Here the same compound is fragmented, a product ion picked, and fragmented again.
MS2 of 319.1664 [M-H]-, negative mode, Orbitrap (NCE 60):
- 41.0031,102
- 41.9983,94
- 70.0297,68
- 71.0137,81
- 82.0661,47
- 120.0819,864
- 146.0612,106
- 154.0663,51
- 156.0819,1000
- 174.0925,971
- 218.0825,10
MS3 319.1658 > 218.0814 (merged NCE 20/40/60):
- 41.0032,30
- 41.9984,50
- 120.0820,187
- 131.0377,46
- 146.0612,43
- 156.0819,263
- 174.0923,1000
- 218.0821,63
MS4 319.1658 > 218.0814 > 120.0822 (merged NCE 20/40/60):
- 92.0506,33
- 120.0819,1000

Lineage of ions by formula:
C17H23N2O4- -(C5H11NO)-> C12H12NO3- -(C4H2O3)-> C8H10N-
FORMULA	C17H24N2O4
SMILES	CCc1ccccc1NC(=O)CC(NCC1CCCO1)C(=O)O
NAME	4-(2-ethylanilino)-4-oxo-2-(oxolan-2-ylmethylamino)butanoic acid
